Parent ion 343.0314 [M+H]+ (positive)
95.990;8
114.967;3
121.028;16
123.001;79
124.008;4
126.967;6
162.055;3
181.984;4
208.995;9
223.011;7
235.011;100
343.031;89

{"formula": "C15H10N4O2S2", "rdbe": "13", "groups": "benzene ring, thiophene", "smiles": "c1csc(-c2nn3c(C4COc5ccccc5O4)nnc3s2)c1", "instrument": "Orbitrap ID-X", "collision_energy": "NCE 20/30/60 merged"}
